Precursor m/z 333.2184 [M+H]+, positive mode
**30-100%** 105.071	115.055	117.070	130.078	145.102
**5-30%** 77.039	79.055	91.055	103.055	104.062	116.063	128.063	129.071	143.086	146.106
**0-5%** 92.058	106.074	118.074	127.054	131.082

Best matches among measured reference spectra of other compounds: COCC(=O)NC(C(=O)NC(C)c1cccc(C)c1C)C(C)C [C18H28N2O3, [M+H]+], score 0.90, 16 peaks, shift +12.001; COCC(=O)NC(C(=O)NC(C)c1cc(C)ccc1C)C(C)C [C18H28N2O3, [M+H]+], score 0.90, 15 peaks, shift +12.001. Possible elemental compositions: C17H33O4P (-1.6 ppm), C19H28N2O3 (+3.4 ppm), C9H26F2N8O3 (+4.6 ppm); 19 CHNOPSFCl formulas within 10 ppm. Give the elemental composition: C19H28N2O3. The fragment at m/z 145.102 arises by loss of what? C8H16N2O3. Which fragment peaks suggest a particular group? 91.055 = benzyl/tropylium. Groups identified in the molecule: carboxylic acid, tertiary amine, benzene ring, morpholine. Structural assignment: CN(CC(=O)O)CC1CN(Cc2ccc3c(c2)CCCC3)CCO1. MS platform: Bruker timsTOF Pro 2. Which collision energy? 60 eV. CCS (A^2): 185.0.
